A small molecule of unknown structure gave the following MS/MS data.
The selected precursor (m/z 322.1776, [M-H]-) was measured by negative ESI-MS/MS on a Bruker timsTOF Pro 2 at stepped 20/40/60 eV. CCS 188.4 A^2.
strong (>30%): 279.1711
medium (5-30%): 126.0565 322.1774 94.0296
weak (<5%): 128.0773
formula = C16H25N3O4
rdbe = 6
groups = amide, methoxy, pyrimidine
smiles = c1(CNC(=O)CC2(C)CCCC2)cn(CCOC)c(=O)[nH]c1=O
